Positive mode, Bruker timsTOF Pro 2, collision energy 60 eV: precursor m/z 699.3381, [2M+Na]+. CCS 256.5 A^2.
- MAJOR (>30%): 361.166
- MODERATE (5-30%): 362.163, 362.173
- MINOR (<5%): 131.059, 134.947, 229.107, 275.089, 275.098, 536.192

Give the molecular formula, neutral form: C19H22N4O2. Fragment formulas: 131.059 C6H8N2Na+. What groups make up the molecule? amide; tertiary amine; benzene ring; pyridine. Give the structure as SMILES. O=C(N)C(c1ccccc1)N1CCCN(C(=O)c2ccncc2)CC1.
